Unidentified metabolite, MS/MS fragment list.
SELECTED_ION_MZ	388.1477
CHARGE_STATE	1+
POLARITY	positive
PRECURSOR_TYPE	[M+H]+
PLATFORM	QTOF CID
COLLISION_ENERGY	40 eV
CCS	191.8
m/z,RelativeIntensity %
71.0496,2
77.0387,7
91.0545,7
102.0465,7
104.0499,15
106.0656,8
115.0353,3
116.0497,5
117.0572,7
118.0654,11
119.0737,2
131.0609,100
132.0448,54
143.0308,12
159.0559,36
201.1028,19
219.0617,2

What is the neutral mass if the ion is [M+H]+? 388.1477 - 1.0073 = 387.1404 Da.
Of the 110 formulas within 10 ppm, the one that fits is C20H19F2N3O3 (+2.5 ppm, RDBE 12).
Candidate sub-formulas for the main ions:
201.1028 C12H13N2O+, loss of C8H7F2NO2
143.0308 C7H5F2O+, loss of C13H15N3O2
132.0448 C8H6NO+, loss of C12H14F2N2O2
131.0609 C8H7N2+, loss of C12H13F2NO3
104.0499 C7H6N+, loss of C13H14F2N2O3
Substructure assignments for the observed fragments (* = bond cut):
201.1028 *C(c1ccccc1)c1noc(CCC)n1
143.0308 *COc1ccc(F)cc1F
132.0448 *C(=O)NC(*)c1ccccc1
104.0499 *NC(*)c1ccccc1
Answer: 2-(2,4-difluorophenoxy)-N-[phenyl(5-propyl-1,2,4-oxadiazol-3-yl)methyl]acetamide; C20H19F2N3O3; CCCc1nc(C(NC(=O)COc2ccc(F)cc2F)c2ccccc2)no1
